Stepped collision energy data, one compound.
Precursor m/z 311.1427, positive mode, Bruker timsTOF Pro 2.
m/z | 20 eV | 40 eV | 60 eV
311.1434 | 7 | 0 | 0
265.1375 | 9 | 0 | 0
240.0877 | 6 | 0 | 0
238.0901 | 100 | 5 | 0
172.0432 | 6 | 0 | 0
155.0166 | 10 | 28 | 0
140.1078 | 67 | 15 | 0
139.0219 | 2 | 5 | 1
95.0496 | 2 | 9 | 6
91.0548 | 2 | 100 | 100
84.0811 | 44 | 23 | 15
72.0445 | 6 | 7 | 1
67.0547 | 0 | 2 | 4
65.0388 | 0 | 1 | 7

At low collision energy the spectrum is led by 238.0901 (C12H16NO2S+); at high energy, 91.0548 (C7H7+) takes over.
{"adduct": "[M+H]+", "formula": "C15H22N2O3S", "smiles": "CCNC(=O)C1(NS(=O)(=O)c2ccc(C)cc2)CCCC1", "name": "N-ethyl-1-(4-methylbenzenesulfonamido)cyclopentane-1-carboxamide"}
